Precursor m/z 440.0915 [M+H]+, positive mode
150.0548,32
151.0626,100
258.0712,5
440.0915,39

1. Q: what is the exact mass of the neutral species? 439.0838
2. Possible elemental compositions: C21H17N3O6S (+1.0 ppm), C24H22ClNOS2 (+2.5 ppm), C21H18Cl2F3N3 (+2.8 ppm); 142 CHNOPSFCl formulas within 5 ppm
3. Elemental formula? C21H17N3O6S
4. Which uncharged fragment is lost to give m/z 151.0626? C13H9N2O4S
5. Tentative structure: CN1C(=O)c2cc(S(=O)(=O)Nc3ccc4c(c3)OCCO4)ccc2Oc2cccnc21
6. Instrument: Orbitrap ID-X
7. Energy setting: 20% (normalized)
